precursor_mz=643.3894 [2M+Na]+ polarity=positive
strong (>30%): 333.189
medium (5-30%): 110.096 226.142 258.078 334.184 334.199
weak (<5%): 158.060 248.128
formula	C15H26N4O3
precursor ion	C30H52N8NaO6+
smiles	CCOCC1CCCCN1C(=O)CCc1nc(N(C)C)no1
name	3-[3-(dimethylamino)-1,2,4-oxadiazol-5-yl]-1-[2-(ethoxymethyl)piperidin-1-yl]propan-1-one
instrument	Bruker timsTOF Pro 2
collision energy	60 eV
ccs	235.3
